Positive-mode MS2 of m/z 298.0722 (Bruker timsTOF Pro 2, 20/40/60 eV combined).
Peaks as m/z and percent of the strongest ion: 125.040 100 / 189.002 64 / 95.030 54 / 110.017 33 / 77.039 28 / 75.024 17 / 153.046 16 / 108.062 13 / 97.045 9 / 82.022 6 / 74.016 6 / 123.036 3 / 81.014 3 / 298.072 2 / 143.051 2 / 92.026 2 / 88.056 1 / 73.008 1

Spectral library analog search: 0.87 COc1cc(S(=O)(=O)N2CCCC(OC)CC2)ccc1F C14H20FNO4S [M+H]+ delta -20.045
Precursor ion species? [M+H]+
Formulas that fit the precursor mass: C11H14F3NO3S (+0.9 ppm), C13H15NO5S (-7.3 ppm), C8H14Cl2FN7 (-7.6 ppm); 47 CHNOPSFCl formulas within 10 ppm
What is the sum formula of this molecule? C11H14F3NO3S
Compound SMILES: CCN(CC(F)F)S(=O)(=O)c1ccc(F)c(OC)c1
